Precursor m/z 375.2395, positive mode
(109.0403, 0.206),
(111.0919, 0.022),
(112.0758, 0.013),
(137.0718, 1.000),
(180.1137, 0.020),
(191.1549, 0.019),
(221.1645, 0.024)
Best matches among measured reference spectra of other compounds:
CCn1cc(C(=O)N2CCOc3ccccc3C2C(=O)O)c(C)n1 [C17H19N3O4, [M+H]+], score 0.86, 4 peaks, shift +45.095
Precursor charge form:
[M+H]+
Neutral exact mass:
374.2318
Possible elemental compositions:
C13H30N10OS (-0.7 ppm), C20H30N4O3 (+1.2 ppm), C10H31FN10O2S (-3.7 ppm), C19H34O7 (+4.7 ppm), C18H27FN8 (-5.5 ppm); 32 CHNOPSFCl formulas within 10 ppm
Identify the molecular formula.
C20H30N4O3
Calculated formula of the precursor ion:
C20H31N4O3+
Major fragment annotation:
137.0718 C7H9N2O+, 109.0403 C5H5N2O+
Tentative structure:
CCn1ncc(C(=O)N2CCN(C(=O)C3CC3)C3(CCOCC3)CC2)c1C
Instrument:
Bruker timsTOF Pro 2
Collision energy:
40 eV
Collision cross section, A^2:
186.5
